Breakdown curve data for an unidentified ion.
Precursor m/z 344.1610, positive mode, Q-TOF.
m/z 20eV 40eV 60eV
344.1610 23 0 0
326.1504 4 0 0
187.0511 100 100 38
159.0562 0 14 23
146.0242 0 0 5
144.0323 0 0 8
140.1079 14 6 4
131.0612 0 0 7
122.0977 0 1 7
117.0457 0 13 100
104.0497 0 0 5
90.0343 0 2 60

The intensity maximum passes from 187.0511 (C10H7N2O2+) at low energy to 117.0457 (C7H5N2+) at high energy.
Give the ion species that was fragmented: [M+H]+. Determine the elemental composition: C18H21N3O4. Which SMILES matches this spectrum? Cc1nc(-c2cccc(C(=O)N3CCCCC3CCC(=O)O)c2)no1.
